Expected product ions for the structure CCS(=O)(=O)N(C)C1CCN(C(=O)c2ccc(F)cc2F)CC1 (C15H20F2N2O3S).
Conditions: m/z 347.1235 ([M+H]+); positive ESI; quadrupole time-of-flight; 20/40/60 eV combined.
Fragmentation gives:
141.015	999	C7H3F2O+
224.089	410	C12H12F2NO+
113.020	141	C6H3F2+
347.123	58	C15H21F2N2O3S+
170.042	27	C8H6F2NO+
CCS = 171.9
